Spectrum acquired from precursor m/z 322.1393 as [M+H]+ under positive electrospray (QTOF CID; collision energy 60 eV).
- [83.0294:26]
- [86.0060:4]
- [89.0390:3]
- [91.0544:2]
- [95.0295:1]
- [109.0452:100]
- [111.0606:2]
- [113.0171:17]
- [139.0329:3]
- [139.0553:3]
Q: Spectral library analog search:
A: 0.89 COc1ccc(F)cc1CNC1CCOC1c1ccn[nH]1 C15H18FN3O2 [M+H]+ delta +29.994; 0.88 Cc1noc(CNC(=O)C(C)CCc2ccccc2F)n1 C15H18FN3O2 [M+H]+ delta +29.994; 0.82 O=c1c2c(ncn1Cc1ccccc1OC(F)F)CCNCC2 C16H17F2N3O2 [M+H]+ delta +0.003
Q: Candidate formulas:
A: C18H24ClNS (+0.7 ppm), C16H20FN3OS (+2.8 ppm), C14H22F2NO3P (+4.6 ppm), C16H17F2N3O2 (+9.8 ppm); 42 CHNOPSFCl formulas within 10 ppm
Q: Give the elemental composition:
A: C16H20FN3OS
Q: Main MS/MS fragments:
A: 139.0553 C8H8FO+, 139.0329 C6H7N2S+, 113.0171 C4H5N2S+, 109.0452 C7H6F+, 86.0060 C3H4NS+, 83.0294 C5H4F+
Q: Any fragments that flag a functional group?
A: 109.0452 = fluorobenzyl
Q: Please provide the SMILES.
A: COc1ccc(F)cc1CNC1CCN(c2nccs2)CC1
